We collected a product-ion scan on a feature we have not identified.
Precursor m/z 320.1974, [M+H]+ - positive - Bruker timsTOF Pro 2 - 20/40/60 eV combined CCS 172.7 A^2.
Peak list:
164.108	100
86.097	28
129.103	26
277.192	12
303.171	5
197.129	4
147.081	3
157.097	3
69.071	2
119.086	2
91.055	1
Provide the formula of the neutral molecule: C17H25N3O3. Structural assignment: CCC(C)C(NC(N)=O)C(=O)N1Cc2ccccc2OCC1C. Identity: [3-methyl-1-(3-methyl-2,3,4,5-tetrahydro-1,4-benzoxazepin-4-yl)-1-oxopentan-2-yl]urea.
